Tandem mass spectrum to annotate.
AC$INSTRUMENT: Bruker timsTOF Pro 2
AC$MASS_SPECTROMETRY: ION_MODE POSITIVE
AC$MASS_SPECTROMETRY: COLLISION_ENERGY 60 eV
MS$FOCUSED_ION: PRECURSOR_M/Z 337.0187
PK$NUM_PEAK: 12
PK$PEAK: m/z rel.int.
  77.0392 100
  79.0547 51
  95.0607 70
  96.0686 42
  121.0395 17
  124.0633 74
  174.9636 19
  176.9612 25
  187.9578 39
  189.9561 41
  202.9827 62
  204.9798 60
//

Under [M+H]+, neutral M equals 337.0187 - 1.0073 = 336.0114 Da.
The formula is C14H13BrN2O3 (+1.4 ppm, RDBE 9).
Interpretation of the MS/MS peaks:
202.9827 C6H8BrN2O+, loss of C8H6O2
187.9578 C5H5BrN2O+, loss of C9H9O2
124.0633 C6H8N2O+, loss of C8H6BrO2
121.0395 C6H5N2O+, loss of C8H9BrO2
96.0686 C5H8N2+, loss of C9H6BrO3
95.0607 C5H7N2+, loss of C9H7BrO3
79.0547 C6H7+, loss of C8H7BrN2O3
77.0392 C6H5+, loss of C8H9BrN2O3
Best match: Cn1cc(NC(=O)C2CC2c2ccco2)cc(Br)c1=O [C14H13BrN2O3]
